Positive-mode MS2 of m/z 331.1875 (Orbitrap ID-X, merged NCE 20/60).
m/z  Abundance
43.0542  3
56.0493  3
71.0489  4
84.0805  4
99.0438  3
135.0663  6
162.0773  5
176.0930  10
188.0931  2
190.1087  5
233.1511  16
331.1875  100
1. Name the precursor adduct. [M+H]+
2. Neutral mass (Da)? 330.1804
3. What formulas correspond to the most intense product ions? 233.1511 C11H17N6+, 190.1087 C9H12N5+, 176.0930 C8H10N5+, 162.0773 C7H8N5+, 135.0663 C6H7N4+
4. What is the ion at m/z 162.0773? C7H8N5+
5. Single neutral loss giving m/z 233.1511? C5H6O2
6. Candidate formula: C16H22N6O2
7. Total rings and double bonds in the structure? 9
8. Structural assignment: Cc1nnc2ccc(N3CCCN(C(=O)C4CCOC4)CC3)nn12
